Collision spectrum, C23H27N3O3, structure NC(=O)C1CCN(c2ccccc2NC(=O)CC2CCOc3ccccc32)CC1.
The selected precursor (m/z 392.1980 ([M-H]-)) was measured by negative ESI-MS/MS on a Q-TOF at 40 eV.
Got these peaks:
[98.061,26%] [C5H8NO-], [107.062,75%] [C6H7N2-], [117.046,23%] [C7H5N2-], [145.031,20%] [C9H5O2-], [147.082,100%] [C10H11O-]
[173.062,67%] [C11H9O2-], [200.117,19%], [218.130,43%] [C12H16N3O-]
CCS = 197.4
